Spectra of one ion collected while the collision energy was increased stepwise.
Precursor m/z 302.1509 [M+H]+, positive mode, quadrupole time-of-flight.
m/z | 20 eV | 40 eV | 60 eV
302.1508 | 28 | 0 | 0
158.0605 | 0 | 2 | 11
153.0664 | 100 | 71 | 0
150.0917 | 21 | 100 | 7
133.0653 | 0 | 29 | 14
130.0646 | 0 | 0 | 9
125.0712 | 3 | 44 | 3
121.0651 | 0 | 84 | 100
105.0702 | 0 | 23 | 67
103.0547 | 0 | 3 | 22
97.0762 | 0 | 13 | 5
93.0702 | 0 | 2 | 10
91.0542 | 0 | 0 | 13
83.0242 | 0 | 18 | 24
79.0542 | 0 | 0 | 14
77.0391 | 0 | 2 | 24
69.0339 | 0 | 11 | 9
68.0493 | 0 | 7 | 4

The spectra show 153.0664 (C7H9N2O2+) as the strongest signal at low energy, with 121.0651 (C8H9O+) taking its place at high energy.
{"formula": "C16H19N3O3", "smiles": "Cc1noc(CCCC(=O)N2CCc3ccc(O)cc3C2)n1"}
